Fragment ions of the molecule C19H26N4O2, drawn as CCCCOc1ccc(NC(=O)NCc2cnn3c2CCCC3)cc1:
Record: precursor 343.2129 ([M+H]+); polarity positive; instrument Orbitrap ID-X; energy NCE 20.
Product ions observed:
[123.091: 0.87 = C7H11N2+, 135.091: 0.34 = C8H11N2+, 178.097: 0.02 = C9H12N3O+, 208.144: 0.05, 287.151: 0.04 = C15H19N4O2+, 343.212: 1.00 = C19H27N4O2+]
